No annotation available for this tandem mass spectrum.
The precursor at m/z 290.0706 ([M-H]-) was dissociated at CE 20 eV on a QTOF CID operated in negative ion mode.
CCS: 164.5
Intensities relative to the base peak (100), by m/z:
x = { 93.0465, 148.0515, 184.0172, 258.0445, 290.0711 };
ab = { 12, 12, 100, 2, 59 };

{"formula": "C14H14ClN3O2", "smiles": "COc1cc(Cl)ccc1C(=O)N1CCc2nc[nH]c2C1", "name": "5-(4-CHLORO-2-METHOXYBENZOYL)-4,5,6,7-TETRAHYDRO-1H-IMIDAZO[4,5-C]PYRIDINE"}
